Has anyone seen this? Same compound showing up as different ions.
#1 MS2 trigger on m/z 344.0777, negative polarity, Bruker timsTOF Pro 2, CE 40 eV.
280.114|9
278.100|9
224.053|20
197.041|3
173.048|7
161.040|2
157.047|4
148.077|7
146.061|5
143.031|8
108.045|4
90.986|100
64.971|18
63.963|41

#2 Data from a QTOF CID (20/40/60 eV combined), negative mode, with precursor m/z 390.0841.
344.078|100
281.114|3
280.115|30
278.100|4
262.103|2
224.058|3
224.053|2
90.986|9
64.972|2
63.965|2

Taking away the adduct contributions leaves 345.0850 from 344.0777 as [M-H]-; 345.0859 from 390.0841 as [M+HCOO]-.
Formula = C15H17F2NO4S
Fragments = from the [M+HCOO]- precursor, 344.078 C15H16F2NO4S-, 280.115 C15H16F2NO2-, 278.100 C15H14F2NO2-, 90.986 C2H3O2S-
Smiles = O=C(NC1CC1c1ccc(OC(F)F)cc1)C1CCS(=O)(=O)C1
